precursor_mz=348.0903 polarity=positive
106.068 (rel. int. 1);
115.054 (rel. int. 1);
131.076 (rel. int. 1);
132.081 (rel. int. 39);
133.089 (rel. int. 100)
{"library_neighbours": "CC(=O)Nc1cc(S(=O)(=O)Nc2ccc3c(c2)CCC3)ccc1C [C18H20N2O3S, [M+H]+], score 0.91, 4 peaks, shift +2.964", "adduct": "[M+H]+", "formula": "C17H17NO5S", "fragments": "133.089 C9H11N+; 132.081 C9H10N+", "smiles": "c1cc(OCC(=O)O)ccc1S(=O)(=O)Nc1ccc2c(c1)CCC2", "instrument": "Bruker timsTOF Pro 2", "collision_energy": "40 eV", "ccs": "175.2"}
